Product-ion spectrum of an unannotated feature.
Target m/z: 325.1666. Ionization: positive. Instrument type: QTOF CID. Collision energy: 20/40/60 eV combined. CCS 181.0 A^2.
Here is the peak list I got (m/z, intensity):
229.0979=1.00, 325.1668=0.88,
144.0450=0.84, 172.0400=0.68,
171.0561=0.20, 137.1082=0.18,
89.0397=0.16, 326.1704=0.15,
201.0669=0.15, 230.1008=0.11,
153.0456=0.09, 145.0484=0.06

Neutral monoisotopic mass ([M+H]+): 325.1666 - 1.0073 = 324.1593 Da
Taking C18H20N4O2 from the 34 candidates at 10 ppm (+2.2 ppm error, RDBE 11).
Fragment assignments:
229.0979 C13H13N2O2+, loss of C5H8N2
172.0400 C10H6NO2+, loss of C8H15N3
171.0561 C10H7N2O+, loss of C8H14N2O
144.0450 C9H6NO+, loss of C9H15N3O
137.1082 C8H13N2+, loss of C10H8N2O2
Annotation: Cc1cc(C)n(CCCNC(=O)c2cc3ccccc3c(=O)[nH]2)n1, C18H20N4O2
